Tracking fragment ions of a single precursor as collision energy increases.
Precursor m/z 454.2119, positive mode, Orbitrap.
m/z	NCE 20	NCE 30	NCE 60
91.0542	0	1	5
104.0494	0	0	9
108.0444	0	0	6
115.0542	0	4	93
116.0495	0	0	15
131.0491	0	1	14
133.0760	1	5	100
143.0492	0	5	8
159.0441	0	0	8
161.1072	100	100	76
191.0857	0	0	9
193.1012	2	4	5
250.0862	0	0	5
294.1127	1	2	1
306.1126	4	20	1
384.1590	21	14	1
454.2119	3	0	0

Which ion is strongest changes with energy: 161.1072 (C10H13N2+) at the low end, 133.0760 (C8H9N2+) at the high end.
adduct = [M+H]+
formula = C28H27N3O3
smiles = CCOc1ccc(N2C(=O)C3C(c4ccccc4)N4CCCN4C3(c3ccccc3)C2=O)cc1
name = 2-(4-ethoxyphenyl)-3a,9-diphenylperhydro-pyrazolo[1,2-a]pyrrolo[3,4-c]pyrazole-1,3-dione
